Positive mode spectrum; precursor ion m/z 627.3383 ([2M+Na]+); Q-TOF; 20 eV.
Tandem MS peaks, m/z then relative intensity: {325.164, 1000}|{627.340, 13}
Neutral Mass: 302.1743
Formula: C16H22N4O2
